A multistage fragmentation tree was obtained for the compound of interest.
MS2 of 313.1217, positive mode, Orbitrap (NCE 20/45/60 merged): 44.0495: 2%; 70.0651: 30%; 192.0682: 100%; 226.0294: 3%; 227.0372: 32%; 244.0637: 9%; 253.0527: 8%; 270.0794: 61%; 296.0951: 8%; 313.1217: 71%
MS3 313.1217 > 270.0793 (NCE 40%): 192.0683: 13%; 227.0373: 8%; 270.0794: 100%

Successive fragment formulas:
C17H18ClN4+ -(C2H5N)-> C15H13ClN3+
adduct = [M+H]+
formula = C17H17ClN4
name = N-Desmethylclozapine
smiles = Clc1ccc2c(c1)N=C(N1CCNCC1)c1ccccc1N2
